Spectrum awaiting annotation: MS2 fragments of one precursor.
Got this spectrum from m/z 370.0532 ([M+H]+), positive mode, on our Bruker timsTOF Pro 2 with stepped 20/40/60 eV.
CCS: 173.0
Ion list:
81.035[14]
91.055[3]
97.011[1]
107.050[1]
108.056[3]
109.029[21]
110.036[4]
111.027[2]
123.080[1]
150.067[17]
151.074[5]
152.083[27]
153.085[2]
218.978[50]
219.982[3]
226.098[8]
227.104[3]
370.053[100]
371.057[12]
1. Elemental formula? C14H15N3O5S2
2. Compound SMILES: Cc1cc(=O)n2c(n1)N(S(=O)(=O)c1ccccc1S(C)(=O)=O)CC2
3. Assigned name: 1-(2-methanesulfonylbenzenesulfonyl)-7-methyl-1H,2H,3H,5H-imidazo[1,2-a]pyrimidin-5-one
